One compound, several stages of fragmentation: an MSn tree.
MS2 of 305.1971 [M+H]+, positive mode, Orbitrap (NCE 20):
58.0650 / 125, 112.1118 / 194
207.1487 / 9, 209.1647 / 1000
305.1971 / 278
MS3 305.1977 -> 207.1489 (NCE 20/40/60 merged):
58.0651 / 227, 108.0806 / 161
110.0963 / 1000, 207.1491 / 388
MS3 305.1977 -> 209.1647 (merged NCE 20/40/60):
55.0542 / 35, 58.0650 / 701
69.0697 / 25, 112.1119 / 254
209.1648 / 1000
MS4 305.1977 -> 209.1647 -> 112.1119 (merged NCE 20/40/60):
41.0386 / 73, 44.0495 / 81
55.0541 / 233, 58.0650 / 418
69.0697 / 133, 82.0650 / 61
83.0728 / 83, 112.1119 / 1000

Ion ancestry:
C16H25N4O2+ -(C4H6N2O)-> C12H19N2O+
C16H25N4O2+ -(C4H4N2O)-> C12H21N2O+ -(C5H7NO)-> C7H14N+
Formula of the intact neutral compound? C16H24N4O2
Suggested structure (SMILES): CN1CC(CN2CCCC(COc3ncccn3)C2)CC1=O
